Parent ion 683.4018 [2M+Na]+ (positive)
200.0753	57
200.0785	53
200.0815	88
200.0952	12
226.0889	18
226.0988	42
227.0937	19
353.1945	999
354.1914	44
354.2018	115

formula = C18H26N4O2
precursor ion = C36H52N8NaO4+
fragments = 353.1945 C18H26N4NaO2+, 226.0988 C13H12N3O+, 200.0815 C11H10N3O+
smiles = CC1CCC(C)N1C(C)C(=O)Nc1ccc(NC(=O)C2CC2)nc1
instrument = Bruker timsTOF Pro 2
collision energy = 60 eV
ccs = 267.8
